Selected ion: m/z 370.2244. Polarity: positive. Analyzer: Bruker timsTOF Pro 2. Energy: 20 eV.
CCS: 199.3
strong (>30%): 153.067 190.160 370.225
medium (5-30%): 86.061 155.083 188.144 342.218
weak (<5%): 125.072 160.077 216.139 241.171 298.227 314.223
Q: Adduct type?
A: [M+H]+
Q: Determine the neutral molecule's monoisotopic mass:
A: 369.2165
Q: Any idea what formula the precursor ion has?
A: C20H28N5O2+
Q: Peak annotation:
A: 190.160 C13H20N+, 188.144 C13H18N+, 86.061 C4H8NO+
Q: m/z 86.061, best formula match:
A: C4H8NO+
Q: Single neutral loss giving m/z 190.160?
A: C7H8N4O2
Q: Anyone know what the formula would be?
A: C20H27N5O2
Q: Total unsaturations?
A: 10
Q: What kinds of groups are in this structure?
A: amide; benzene ring
Q: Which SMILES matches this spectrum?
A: CN(C)C(=O)Cn1cc(C(=O)N2CCc3ccc(C(C)(C)C)cc3C2)nn1
